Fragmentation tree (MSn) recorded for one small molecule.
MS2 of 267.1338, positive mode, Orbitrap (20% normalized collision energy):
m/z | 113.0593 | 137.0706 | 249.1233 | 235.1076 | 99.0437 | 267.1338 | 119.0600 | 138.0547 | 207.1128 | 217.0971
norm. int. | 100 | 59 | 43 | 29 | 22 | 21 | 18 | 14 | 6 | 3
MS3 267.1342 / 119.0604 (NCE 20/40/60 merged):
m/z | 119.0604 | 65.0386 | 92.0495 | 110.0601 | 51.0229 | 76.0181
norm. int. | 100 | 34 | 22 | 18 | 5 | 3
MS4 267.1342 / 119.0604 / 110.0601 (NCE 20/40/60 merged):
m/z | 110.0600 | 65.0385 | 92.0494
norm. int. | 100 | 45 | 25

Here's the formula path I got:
C13H19N2O4+, minus C6H12O4 gives C7H7N2+
Precursor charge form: [M+H]+
Anyone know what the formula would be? C13H18N2O4
Structural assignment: CC(COC)(CC(=O)O)NC(=O)c1cccc(C)n1
